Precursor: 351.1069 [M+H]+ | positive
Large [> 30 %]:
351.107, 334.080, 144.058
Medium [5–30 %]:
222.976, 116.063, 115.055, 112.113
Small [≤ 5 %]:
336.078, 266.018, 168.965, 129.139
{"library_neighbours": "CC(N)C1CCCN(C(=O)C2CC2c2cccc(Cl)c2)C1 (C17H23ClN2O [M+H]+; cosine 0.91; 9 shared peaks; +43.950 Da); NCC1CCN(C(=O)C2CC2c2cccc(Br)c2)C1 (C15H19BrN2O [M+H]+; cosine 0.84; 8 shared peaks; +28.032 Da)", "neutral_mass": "350.0994", "formula": "C17H23BrN2O", "fragments": "334.080 C17H21BrNO+, 144.058 C10H8O+, 112.113 C7H14N+", "name": "1-{1-[2-(4-bromophenyl)cyclopropanecarbonyl]piperidin-3-yl}ethan-1-amine", "smiles": "CC(N)C1CCCN(C(=O)C2CC2c2ccc(Br)cc2)C1", "instrument": "Bruker timsTOF Pro 2", "collision_energy": "stepped 20/40/60 eV", "ccs": "183.6"}
